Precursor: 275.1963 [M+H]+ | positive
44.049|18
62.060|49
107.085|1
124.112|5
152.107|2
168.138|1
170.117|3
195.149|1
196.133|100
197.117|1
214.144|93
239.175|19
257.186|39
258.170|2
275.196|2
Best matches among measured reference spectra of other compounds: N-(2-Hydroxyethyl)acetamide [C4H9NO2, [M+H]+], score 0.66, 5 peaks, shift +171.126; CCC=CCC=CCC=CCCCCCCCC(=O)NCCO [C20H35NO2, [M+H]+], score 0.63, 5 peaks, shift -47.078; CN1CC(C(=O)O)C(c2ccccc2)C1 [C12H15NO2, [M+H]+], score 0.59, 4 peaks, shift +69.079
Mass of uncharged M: 274.1893
Formula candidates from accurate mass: C13H26N2O4 (-0.9 ppm), C14H27FN2S (+4.1 ppm)
Anyone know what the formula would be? C13H26N2O4
Annotated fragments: 257.186 C13H25N2O3+, 239.175 C13H23N2O2+, 214.144 C11H20NO3+, 196.133 C11H18NO2+, 170.117 C9H16NO2+, 124.112 C8H14N+, 62.060 C2H8NO+, 44.049 C2H6N+
Which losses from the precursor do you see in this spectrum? H2O (water) to 257.186, H4O2 (two waters) to 239.175
Class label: Organic nitrogen compounds > Organonitrogen compounds > Amines
Proposed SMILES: O=C(CCCCCCCC(=O)NCCO)NCCO
Assigned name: Adelmidrol
MS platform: Orbitrap ID-X
Energy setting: 30% (normalized)
